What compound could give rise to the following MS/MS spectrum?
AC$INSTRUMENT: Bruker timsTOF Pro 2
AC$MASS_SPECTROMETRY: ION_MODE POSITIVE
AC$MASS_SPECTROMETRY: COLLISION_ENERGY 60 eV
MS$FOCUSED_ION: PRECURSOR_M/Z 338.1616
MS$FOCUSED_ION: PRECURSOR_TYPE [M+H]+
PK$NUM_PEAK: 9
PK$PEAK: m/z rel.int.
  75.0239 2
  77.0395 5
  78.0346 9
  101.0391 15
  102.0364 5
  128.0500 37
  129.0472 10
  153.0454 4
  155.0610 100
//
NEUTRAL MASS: 337.1539
PRECURSOR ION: C18H20N5O2+
FRAGMENTS: 155.0610 C10H7N2+, 128.0500 C9H6N+, 101.0391 C8H5+
FORMULA: C18H19N5O2
RDBE: 12
GROUPS: tertiary amine, nitrile, pyridine, morpholine
NAME: 2-{[(2R,6R)-2-methyl-6-(3-methyl-1,2,4-oxadiazol-5-yl)morpholin-4-yl]methyl}indolizine-1-carbonitrile
SMILES: Cc1noc(C2CN(Cc3cn4ccccc4c3C#N)CC(C)O2)n1
